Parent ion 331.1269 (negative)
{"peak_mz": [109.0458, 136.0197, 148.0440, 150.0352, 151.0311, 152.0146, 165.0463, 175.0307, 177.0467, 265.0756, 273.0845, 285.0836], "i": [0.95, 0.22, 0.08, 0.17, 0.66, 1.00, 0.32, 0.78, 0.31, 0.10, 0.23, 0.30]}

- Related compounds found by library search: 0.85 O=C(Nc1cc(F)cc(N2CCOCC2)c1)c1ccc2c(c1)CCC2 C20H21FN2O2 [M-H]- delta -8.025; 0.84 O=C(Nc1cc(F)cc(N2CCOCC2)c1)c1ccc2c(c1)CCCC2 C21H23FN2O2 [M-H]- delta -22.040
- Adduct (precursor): [M-H]-
- What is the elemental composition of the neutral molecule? C18H18F2N2O2
- Total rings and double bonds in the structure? 10
- Structure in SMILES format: Cc1cc(C(=O)Nc2cc(F)cc(N3CCOCC3)c2)ccc1F
- Which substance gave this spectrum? 4-fluoro-N-[3-fluoro-5-(morpholin-4-yl)phenyl]-3-methylbenzamide
- Which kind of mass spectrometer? Bruker timsTOF Pro 2
- CE: 60 eV
- Collision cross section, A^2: 184.9
